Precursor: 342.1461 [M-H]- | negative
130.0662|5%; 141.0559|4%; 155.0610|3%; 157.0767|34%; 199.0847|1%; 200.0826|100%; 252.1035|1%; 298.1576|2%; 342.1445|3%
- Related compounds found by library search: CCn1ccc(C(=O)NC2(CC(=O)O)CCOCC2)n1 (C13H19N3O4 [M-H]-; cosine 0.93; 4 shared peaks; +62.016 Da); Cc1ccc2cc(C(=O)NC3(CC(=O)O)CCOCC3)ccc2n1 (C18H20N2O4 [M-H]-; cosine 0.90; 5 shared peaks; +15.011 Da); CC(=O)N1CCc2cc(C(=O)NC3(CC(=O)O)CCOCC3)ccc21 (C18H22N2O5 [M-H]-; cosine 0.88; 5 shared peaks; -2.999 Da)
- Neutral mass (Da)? 343.1532
- Formula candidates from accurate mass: C18H21N3O4 (+0.5 ppm), C11H26FN5O2S2 (+6.4 ppm), C13H27FNO6P (-7.7 ppm), C14H27ClFNO5 (-8.2 ppm); 51 CHNOPSFCl formulas within 10 ppm
- Which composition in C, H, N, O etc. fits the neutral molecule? C18H21N3O4
- Note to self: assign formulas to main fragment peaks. 200.0826 C11H10N3O-, 157.0767 C10H9N2-, 141.0559 C7H9O3-
- Substructures: carboxylic acid; amide; benzene ring; pyrazole
- Proposed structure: n1cccn1-c1ccc(C(=O)NC2(CC(=O)O)CCCOC2)cc1C
- Instrument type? Bruker timsTOF Pro 2
- Which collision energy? 40 eV
- CCS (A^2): 189.6
